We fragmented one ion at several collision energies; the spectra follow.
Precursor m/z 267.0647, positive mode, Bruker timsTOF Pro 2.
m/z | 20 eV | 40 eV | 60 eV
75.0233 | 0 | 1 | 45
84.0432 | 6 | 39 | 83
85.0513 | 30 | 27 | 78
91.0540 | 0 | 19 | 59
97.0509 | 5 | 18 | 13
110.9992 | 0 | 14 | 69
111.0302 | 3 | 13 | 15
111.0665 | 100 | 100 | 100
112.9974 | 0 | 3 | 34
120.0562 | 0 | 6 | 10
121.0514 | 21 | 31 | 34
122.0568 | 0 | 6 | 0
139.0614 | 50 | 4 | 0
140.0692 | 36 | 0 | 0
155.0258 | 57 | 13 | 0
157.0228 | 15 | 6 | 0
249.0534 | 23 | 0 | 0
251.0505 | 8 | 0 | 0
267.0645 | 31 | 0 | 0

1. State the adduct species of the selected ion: [M+H]+
2. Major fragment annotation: 249.0534 C11H10ClN4O+, 155.0258 C8H8ClO+, 139.0614 C5H7N4O+, 121.0514 C5H5N4+, 111.0665 C4H7N4+, 111.0302 C3H3N4O+, 110.9992 C6H4Cl+, 97.0509 C3H5N4+
3. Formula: C11H11ClN4O2
4. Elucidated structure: CC(Oc1cccc(Cl)c1)C(=O)Nc1nnc[nH]1
